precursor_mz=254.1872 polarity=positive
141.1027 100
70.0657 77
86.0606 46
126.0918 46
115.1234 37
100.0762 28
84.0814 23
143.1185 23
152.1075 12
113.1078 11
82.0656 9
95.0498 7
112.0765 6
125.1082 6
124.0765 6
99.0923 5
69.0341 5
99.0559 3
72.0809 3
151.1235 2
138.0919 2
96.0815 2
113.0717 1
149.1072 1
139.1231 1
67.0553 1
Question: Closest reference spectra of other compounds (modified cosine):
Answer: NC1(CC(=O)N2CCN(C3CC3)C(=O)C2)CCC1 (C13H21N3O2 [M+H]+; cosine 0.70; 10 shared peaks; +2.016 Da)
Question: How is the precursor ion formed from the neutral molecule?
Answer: [M+H]+
Question: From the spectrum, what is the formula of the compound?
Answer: C13H23N3O2
Question: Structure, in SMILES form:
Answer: CN1CCN(C(=O)CC2(N)CCC2)C(C)(C)C1=O
Question: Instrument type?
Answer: Bruker timsTOF Pro 2
Question: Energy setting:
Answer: 40 eV
Question: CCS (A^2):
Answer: 164.1
